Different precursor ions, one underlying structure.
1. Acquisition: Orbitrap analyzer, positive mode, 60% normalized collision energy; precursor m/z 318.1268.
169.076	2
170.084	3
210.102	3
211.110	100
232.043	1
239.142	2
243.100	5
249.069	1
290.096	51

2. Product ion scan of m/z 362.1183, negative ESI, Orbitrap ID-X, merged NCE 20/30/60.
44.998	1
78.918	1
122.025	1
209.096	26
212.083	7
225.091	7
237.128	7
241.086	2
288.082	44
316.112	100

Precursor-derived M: 317.1195 from 318.1268 as [M+H]+; 317.1201 from 362.1183 as [M+HCOO]-.
So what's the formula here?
C16H19N3O2S
Interpreted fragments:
from the [M+H]+ precursor, 290.096 C14H16N3O2S+; 211.110 C13H13N3+
Structure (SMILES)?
C1CC(c2cc(Nc3ccc(S(C)(=O)=O)cc3)nc(C)n2)C1
